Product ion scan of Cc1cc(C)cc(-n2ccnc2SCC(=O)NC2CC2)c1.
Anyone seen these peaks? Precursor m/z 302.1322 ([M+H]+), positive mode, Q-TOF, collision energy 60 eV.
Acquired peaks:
91.055 56 = C7H7+, 115.055 40, 116.063 42, 129.070 20, 130.066 100, 131.086 52, 132.085 18, 141.071 13,
142.067 16, 143.074 92, 144.081 77, 145.089 51, 156.082 12 = C11H10N+, 157.089 18, 158.097 72, 169.077 21 = C11H9N2+,
183.093 44, 188.040 12 = C10H8N2S+, 202.055 8 = C11H10N2S+, 203.065 59 = C11H11N2S+
Ion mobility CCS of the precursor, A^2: 176.8
